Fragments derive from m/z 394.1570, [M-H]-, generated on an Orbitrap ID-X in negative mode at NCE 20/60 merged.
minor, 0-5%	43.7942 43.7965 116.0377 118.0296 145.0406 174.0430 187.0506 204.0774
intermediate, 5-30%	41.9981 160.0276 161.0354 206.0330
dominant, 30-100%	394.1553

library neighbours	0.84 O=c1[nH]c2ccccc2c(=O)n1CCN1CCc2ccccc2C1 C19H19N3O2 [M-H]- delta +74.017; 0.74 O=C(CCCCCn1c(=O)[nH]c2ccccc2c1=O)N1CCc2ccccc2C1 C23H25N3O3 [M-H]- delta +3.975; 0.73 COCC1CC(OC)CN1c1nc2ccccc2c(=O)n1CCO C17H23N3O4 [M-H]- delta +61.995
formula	C22H22FN3O3
fragments	174.0430 C9H6N2O2-, 161.0354 C8H5N2O2-, 160.0276 C8H4N2O2-, 116.0377 C7H4N2-, 41.9981 CNO-
name	Ketanserin
smiles	O=C(c1ccc(F)cc1)C1CCN(CCn2c(=O)[nH]c3ccccc3c2=O)CC1
